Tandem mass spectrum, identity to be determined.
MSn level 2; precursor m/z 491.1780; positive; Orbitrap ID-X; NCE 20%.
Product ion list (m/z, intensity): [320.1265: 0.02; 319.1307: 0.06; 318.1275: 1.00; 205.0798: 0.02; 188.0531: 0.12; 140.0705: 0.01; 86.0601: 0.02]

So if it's [M+H]+, the molecule itself is 491.1780 - 1.0073 = 490.1707 Da.
formula_candidates=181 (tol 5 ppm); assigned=C23H30N4O4S2; error=-0.3 ppm; rdbe=11
Consistent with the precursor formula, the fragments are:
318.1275 C16H20N3O2S+, loss of C7H11NO2S
188.0531 C11H10NS+, loss of C12H21N3O4S
The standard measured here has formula C23H30N4O4S2 and structure O=C(C)NC(C(=O)N1CC(O)CC1C(=O)NCc1ccc(-c2scnc2C)cc1)C(C)(C)S.
